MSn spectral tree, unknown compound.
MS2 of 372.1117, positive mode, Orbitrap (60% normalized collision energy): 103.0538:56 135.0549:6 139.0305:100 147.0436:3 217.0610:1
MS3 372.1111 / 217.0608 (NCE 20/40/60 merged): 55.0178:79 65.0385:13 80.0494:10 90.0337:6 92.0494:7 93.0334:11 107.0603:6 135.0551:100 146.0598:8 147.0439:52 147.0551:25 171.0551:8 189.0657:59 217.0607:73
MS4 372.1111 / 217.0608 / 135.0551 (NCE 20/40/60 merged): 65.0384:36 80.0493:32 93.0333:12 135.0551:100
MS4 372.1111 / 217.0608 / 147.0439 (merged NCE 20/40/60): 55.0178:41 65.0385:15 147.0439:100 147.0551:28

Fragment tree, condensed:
C19H19ClN3O3+, minus C8H10ClN gives C11H9N2O3+, minus C4H2O2 gives C7H7N2O+
Adduct:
[M+H]+
MolecularFormula:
C19H18ClN3O3
Identify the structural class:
Organoheterocyclic compounds > Benzisoxazoles
Structure, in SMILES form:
O=C(CCC(=O)Nc1noc2ccccc12)NCCc1ccc(Cl)cc1
Q: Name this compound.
N-(1,2-BENZOXAZOL-3-YL)-N'-[2-(4-CHLOROPHENYL)ETHYL]BUTANEDIAMIDE
